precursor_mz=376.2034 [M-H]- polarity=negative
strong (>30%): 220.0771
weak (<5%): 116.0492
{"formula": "C23H27N3O2", "rdbe": "12", "smiles": "COc1ccc(C(CNC(=O)C2CCCN2C)c2c[nH]c3ccccc23)cc1", "name": "(2S)-N-[2-(1H-indol-3-yl)-2-(4-methoxyphenyl)ethyl]-1-methylpyrrolidine-2-carboxamide", "instrument": "Bruker timsTOF Pro 2", "collision_energy": "60 eV", "ccs": "196.4"}
